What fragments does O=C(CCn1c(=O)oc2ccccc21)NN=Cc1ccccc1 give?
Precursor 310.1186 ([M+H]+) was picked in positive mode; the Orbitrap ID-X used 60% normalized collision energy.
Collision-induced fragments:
**large** 55.0175 [C3H3O+]	95.0486	104.0490 [C7H6N+]	148.0387 [C8H6NO2+]
**medium** 77.0381 [C6H5+]	105.0442	121.0755 [C7H9N2+]	136.0388 [C7H6NO2+]
**small** 53.0382	72.0439 [C3H6NO+]
